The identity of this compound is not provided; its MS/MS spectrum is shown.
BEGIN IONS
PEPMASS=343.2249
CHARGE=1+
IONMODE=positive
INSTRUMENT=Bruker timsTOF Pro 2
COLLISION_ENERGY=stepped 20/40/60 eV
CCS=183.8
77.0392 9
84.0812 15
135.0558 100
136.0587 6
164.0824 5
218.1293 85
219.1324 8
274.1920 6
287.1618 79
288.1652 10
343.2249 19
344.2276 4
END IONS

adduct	[M+H]+
formula	C18H26N6O
groups	amide, piperidine, pyrazole
name	1-(1-tert-butyl-5-cyclopropyl-1H-pyrazole-3-carbonyl)-3-(1H-1,2,4-triazol-1-yl)piperidine
smiles	CC(C)(C)n1nc(C(=O)N2CCCC(n3cncn3)C2)cc1C1CC1
